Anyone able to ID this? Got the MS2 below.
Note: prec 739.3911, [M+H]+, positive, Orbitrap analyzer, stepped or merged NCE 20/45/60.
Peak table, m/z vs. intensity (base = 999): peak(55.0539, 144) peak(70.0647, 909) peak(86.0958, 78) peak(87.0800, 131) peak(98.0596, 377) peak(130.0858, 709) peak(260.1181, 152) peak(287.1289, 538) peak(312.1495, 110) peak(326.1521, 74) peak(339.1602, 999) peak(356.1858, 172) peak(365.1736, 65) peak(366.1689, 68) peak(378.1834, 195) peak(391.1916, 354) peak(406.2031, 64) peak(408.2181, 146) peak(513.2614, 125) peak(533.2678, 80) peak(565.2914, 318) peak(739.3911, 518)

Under [M+H]+, neutral M equals 739.3911 - 1.0073 = 738.3838 Da.
Within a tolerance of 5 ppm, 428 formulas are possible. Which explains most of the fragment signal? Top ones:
C41H51FN8O2S -0.2 ppm, 100%
C35H50F4N8O5 -0.3 ppm, 97%
C41H57ClFN4O3P -0.4 ppm, 94%
C30H56FN8O10P -0.4 ppm, 93%
C40H50N8O6 -2.0 ppm, 100%
Parsimony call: C40H50N8O6 (-2.0 ppm, RDBE 20) beats C41H51FN8O2S, which covers the fragments equally but needs more heteroatom kinds.
Fragment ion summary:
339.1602 C22H19N4+, loss of C18H32N4O6
287.1289 C18H15N4+, loss of C22H36N4O6
130.0858 C6H12NO2+, loss of C34H39N7O4
98.0596 C5H8NO+, loss of C35H43N7O5
70.0647 C4H8N+, loss of C36H43N7O6; pyrrolinium (proline/pyrrolidine immonium)
Fragmentation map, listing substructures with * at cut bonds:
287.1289 *c1ncc(-c2ccc(-c3ccc(-c4cnc(*)[nH]4)cc3)cc2)[nH]1
The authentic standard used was Daclatasvir, C40H50N8O6, SMILES CC(C)C(NC(=O)OC)C(=O)N1CCCC1c1ncc(-c2ccc(-c3ccc(-c4cnc(C5CCCN5C(=O)C(NC(=O)OC)C(C)C)[nH]4)cc3)cc2)[nH]1.
Class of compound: Amino acids, peptides, and analogues
